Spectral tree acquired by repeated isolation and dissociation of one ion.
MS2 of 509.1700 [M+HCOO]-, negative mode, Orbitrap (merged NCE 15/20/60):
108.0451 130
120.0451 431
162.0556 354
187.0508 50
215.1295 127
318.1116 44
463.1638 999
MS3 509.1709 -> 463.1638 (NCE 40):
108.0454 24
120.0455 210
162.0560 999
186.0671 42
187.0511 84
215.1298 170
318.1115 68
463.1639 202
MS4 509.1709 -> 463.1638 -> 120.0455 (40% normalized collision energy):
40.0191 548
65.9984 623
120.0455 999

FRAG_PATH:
C25H26ClN6O4- -(CH2O2)-> C24H24ClN6O2- -(C17H18ClN5O)-> C7H6NO-
Provide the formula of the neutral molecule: C24H25ClN6O2. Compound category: Piperazines. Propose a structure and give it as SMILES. C=CC(=O)Nc1cccc(Oc2nc(Nc3ccc(N4CCN(C)CC4)cc3)ncc2Cl)c1.
